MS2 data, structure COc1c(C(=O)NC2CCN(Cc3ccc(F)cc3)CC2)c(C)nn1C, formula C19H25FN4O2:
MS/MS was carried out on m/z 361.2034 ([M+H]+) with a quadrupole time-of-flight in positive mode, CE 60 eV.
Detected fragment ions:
large: 109.0452
medium: 96.0810, 139.0505, 83.0293, 138.0669, 82.0659, 70.0655
small: 94.0654
CCS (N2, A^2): 189.7
